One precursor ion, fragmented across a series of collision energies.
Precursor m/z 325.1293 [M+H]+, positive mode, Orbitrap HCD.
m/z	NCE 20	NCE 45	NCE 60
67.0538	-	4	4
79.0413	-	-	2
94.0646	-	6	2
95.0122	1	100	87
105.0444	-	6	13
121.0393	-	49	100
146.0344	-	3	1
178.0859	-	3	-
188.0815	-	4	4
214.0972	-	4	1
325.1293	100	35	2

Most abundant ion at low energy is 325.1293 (C17H17N4O3+); at high energy it is 121.0393 (C6H5N2O+).
Main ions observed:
121.0393 C6H5N2O+; 105.0444 C6H5N2+; 95.0122 C5H3O2+
Formula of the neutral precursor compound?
C17H16N4O3
Structural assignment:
O=C(c1ccco1)N1CCCC(c2nc(-c3ccncc3)no2)C1
